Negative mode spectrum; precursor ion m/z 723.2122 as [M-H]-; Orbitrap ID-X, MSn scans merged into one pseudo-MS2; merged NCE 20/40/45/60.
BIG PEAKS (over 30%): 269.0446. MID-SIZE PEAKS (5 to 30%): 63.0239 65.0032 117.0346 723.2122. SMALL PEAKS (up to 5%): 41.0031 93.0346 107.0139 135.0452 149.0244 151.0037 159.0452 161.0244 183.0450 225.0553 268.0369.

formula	C33H40O18
smiles	CC1OC(OCC2OC(Oc3cc(O)c4c(=O)cc(-c5ccc(O)cc5)oc4c3)C(OC3OC(C)C(O)C(O)C3O)C(O)C2O)C(O)C(O)C1O
name	Ligustroflavone
reported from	Ligustrum vulgare
